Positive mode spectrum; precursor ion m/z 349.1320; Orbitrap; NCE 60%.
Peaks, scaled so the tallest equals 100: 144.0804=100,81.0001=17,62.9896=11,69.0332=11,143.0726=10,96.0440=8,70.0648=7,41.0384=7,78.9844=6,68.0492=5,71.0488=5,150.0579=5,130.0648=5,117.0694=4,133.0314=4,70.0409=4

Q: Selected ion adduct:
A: [M+H]+
Q: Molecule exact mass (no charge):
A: 348.1256
Q: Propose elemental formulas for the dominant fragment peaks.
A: 96.0440 C5H6NO+, 81.0001 CH5O2S+, 78.9844 CH3O2S+, 70.0648 C4H8N+, 69.0332 C4H5O+, 68.0492 C4H6N+, 62.9896 CH3OS+, 41.0384 C3H5+
Q: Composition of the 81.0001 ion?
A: CH5O2S+
Q: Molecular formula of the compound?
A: C16H20N4O3S
Q: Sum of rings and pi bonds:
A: 9
Q: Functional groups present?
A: amide, benzene ring, pyrrolidine
Q: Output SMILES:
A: S(C)(=O)(=O)C1CCN(C(=O)Cc2nnn(-c3ccccc3)c2C)C1
